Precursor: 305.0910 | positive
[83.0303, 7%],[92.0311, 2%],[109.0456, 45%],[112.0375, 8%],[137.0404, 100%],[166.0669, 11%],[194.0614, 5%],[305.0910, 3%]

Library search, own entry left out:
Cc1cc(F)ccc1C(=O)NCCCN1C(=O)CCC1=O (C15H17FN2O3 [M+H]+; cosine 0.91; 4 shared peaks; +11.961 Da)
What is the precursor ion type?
[M+H]+
Which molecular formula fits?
C13H12F4N2O2
Give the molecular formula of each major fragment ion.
194.0614 C10H9FNO2+, 112.0375 C3H5F3N+
Annotation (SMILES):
Cc1cc(F)cc(C(=O)N2CC(=O)N(CC(F)(F)F)C2)c1
MS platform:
Bruker timsTOF Pro 2
CE:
20/40/60 eV combined
CCS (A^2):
166.4
